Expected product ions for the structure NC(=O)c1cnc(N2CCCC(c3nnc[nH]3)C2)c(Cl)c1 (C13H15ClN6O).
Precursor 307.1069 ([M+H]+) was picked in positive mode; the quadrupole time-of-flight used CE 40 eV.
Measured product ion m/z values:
m/e | 92.050 | 96.056 | 108.056 | 109.077 | 121.064 | 136.087 | 139.990 | 151.098 | 155.001 | 167.002 | 184.028 | 198.043 | 221.048 | 224.059 | 254.104 | 290.081
rel_int | 11 | 8 | 14 | 10 | 15 | 100 | 15 | 15 | 37 | 9 | 45 | 10 | 9 | 11 | 9 | 63
label | - | C4H6N3+ | C5H6N3+ | C6H9N2+ | - | C7H10N3+ | C6H3ClNO+ | C7H11N4+ | C6H4ClN2O+ | C7H4ClN2O+ | C7H7ClN3O+ | C8H9ClN3O+ | C11H10ClN2O+ | C10H11ClN3O+ | C13H12N5O+ | C13H13ClN5O+
CCS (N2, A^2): 169.2
